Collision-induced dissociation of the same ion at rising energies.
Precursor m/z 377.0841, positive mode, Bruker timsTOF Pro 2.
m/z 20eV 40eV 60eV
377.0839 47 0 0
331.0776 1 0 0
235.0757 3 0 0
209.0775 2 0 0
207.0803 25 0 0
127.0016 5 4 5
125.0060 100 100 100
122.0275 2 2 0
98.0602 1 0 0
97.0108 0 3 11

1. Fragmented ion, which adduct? [M+H]+
2. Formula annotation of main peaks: 207.0803 C7H15N2O3S+; 125.0060 C6H5OS+; 97.0108 C5H5S+
3. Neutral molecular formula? C14H20N2O6S2
4. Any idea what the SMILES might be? Cc1ccc(C(=O)N2CCOC(CN(CC(=O)O)S(C)(=O)=O)C2)s1
